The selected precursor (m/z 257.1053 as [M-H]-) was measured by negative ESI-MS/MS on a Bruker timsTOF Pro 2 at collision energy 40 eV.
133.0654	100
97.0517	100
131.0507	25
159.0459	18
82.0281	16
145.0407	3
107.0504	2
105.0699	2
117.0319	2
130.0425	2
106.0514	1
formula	C13H14N4O2
fragments	159.0459 C10H7O2-, 133.0654 C9H9O-, 131.0507 C9H7O-, 97.0517 C3H5N4-, 82.0281 C4H4NO-
smiles	Cn1ncnc1NC(=O)C1CCOc2ccccc21
